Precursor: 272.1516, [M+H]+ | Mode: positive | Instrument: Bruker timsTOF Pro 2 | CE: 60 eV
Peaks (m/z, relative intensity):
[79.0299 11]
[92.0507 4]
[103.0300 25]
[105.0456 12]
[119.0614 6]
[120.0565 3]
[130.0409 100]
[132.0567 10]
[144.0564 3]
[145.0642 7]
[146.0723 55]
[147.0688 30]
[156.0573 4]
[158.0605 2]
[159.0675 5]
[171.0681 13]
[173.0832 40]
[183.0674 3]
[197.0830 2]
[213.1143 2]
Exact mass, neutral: 271.1433. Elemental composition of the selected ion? C14H18N5O+. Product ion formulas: 173.0832 C9H9N4+; 147.0688 C7H7N4+; 130.0409 C7H4N3+. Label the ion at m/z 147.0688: C7H7N4+. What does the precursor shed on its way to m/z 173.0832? C5H9NO. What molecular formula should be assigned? C14H17N5O. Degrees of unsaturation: 9. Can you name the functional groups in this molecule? lactam, aniline nitrogen, pyridine, piperazine. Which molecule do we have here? 3-ethyl-1-methyl-4-{pyrido[2,3-b]pyrazin-6-yl}piperazin-2-one. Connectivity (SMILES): CCC1C(=O)N(C)CCN1c1ccc2nccnc2n1.
